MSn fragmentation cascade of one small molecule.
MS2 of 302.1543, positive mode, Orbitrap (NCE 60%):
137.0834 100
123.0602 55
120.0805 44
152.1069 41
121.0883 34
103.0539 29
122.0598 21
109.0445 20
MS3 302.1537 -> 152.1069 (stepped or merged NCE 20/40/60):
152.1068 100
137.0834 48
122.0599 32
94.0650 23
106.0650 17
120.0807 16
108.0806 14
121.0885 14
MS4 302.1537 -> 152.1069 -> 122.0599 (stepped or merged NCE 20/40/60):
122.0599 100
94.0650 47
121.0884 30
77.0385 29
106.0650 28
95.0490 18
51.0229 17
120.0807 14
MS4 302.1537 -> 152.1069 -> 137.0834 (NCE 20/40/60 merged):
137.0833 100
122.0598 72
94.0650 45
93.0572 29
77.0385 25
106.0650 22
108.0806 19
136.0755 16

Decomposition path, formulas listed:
C18H21FNO2+ -(C9H7FO)-> C9H14NO+ -(C2H6)-> C7H8NO+
C18H21FNO2+ -(C9H7FO)-> C9H14NO+ -(CH3)-> C8H11NO+
Adduct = [M+H]+
Formula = C18H20FNO2
Smiles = COc1c(C)cc(NC(=O)CCc2ccccc2F)cc1C
Name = 3-(2-fluorophenyl)-N-(4-methoxy-3,5-dimethylphenyl)propanamide
